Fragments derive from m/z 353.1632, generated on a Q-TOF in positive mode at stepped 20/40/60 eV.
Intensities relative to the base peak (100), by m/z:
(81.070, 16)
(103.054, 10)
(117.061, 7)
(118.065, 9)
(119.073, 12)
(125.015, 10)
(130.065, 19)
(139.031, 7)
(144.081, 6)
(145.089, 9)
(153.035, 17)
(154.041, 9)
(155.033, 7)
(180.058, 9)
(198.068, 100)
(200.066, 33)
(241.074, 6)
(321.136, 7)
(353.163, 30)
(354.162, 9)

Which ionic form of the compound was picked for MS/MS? [M+H]+. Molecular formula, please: C18H25ClN2O3. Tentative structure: COC1CCC(NC(=O)N2CCOC(c3ccc(Cl)cc3)C2)CC1.
